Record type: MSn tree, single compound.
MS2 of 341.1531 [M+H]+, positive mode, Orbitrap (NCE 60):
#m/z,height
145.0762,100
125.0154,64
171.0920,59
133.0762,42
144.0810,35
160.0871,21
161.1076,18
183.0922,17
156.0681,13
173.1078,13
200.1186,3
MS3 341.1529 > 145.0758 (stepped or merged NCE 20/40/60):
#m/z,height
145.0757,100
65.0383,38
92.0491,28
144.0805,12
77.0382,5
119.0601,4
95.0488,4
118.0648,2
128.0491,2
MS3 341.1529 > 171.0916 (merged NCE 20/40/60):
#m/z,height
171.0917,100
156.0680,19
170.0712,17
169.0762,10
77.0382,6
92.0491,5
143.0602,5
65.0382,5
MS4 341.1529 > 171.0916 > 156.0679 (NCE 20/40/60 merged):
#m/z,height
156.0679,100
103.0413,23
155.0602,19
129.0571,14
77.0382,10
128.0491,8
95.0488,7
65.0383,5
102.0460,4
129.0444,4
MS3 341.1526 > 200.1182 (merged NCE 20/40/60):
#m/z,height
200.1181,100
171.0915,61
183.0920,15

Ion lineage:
C19H22ClN4+ -(C10H13ClN2)-> C9H9N2+
C19H22ClN4+ -(C8H11ClN2)-> C11H11N2+ -(CH3)-> C10H8N2+
C19H22ClN4+ -(C7H8ClN)-> C12H14N3+
Empirical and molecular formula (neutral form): C19H21ClN4
Molecule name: Liproxstatin-1
Deduced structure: Clc1cccc(CN=C2Nc3ccccc3NC23CCNCC3)c1
